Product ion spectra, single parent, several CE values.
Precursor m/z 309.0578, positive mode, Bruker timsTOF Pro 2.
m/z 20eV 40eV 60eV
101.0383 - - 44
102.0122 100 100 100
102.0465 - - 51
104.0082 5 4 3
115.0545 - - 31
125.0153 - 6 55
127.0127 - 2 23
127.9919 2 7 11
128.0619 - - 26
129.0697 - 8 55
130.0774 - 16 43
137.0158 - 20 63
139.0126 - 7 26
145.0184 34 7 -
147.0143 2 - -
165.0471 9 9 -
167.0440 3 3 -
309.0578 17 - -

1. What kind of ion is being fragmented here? [M+H]+
2. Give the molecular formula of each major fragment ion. 145.0184 C3H5N4OS+, 137.0158 C8H6Cl+, 130.0774 C10H10+, 129.0697 C10H9+, 128.0619 C10H8+, 127.9919 C3H2N3OS+, 125.0153 C7H6Cl+, 115.0545 C9H7+
3. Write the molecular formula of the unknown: C13H13ClN4OS
4. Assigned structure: O=C(Nc1cnns1)NC1(c2ccc(Cl)cc2)CCC1
